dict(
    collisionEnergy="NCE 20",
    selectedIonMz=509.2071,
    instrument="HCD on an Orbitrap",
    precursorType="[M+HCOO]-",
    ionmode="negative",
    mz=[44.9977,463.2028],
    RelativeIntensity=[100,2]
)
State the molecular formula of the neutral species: C22H32N4O5S. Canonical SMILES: COc1ccc(CCNC(=O)C2CCN(S(=O)(=O)c3cn(C(C)C)cn3)CC2)cc1OC. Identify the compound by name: N-[2-(3,4-DIMETHOXYPHENYL)ETHYL]-1-{[1-(PROPAN-2-YL)-1H-IMIDAZOL-4-YL]SULFONYL}PIPERIDINE-4-CARBOXAMIDE.
